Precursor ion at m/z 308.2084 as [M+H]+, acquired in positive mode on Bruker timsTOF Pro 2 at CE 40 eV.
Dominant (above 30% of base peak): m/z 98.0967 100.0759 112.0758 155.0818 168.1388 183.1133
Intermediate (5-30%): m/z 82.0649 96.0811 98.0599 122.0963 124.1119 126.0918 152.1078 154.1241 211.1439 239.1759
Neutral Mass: 307.2008
Precursor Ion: C15H26N5O2+
Fragments: 183.1133 C9H15N2O2+, 155.0818 C7H11N2O2+, 112.0758 C6H10NO+, 100.0759 C5H10NO+, 98.0967 C6H12N+
Diagnostic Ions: 100.0759 = methylene-morpholinium
Formula: C15H25N5O2
Rdbe: 6
Groups: amide, tertiary amine, morpholine, pyrrolidine
Smiles: CCC1CN(C(=O)CCn2ccnn2)CC1N1CCOCC1
Name: 1-[3-ethyl-4-(morpholin-4-yl)pyrrolidin-1-yl]-3-(1H-1,2,3-triazol-1-yl)propan-1-one
